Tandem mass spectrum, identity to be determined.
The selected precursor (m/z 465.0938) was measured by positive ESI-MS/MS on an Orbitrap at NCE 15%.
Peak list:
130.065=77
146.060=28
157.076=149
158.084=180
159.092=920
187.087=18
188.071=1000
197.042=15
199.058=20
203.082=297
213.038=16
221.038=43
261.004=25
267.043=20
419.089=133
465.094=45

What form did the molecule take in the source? [M+H]+. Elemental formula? C24H20N2O4S2. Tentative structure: Cc1ccc(C#Cc2ccc(S(=O)(=O)NC(Cc3c[nH]c4ccccc34)C(=O)O)s2)cc1.
